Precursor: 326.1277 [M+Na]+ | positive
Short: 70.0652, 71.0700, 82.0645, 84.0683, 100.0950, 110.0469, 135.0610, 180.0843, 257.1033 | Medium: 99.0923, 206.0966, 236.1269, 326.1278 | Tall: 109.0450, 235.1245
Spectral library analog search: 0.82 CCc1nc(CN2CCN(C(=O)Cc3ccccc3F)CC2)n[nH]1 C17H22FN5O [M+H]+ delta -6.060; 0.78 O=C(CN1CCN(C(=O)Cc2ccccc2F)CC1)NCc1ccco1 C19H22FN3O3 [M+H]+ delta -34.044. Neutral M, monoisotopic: 303.1383. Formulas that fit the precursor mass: C16H18FN3O2 (+0.6 ppm), C11H21F4N3S (-2.5 ppm), C9H15F2N9O (+5.7 ppm); 28 CHNOPSFCl formulas within 10 ppm. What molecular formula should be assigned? C16H18FN3O2. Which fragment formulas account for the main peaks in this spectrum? 235.1245 C13H16FN2O+; 109.0450 C7H6F+; 99.0923 C5H11N2+; 70.0652 C4H8N+. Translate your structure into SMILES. O=C(Cc1ccccc1F)N1CCN(Cc2ccon2)CC1. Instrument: Bruker timsTOF Pro 2. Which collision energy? 20/40/60 eV combined. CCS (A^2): 164.4.
